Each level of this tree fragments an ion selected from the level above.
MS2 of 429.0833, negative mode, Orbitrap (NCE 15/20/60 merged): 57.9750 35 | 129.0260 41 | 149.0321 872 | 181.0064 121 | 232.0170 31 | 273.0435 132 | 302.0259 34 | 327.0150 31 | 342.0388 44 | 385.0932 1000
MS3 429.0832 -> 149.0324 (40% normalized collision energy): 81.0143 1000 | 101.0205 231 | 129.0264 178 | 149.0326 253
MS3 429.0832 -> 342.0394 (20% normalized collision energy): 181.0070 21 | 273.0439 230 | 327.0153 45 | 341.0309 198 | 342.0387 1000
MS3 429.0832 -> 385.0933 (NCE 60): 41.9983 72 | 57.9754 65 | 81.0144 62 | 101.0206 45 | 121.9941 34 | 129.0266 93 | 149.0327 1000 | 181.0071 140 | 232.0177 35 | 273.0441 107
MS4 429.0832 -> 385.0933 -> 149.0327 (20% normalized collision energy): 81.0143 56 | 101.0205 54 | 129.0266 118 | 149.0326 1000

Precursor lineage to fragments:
C17H16F3N4O4S- -(CO2)-> C16H16F3N4O2S- -(C11H12N2O2S)-> C5H4F3N2-
adduct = [M-H]-
formula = C17H17F3N4O4S
smiles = Cc1[nH]nc(C(F)(F)F)c1Cc1sc2c(c1C(=O)O)c(=O)n(C)c(=O)n2C(C)C
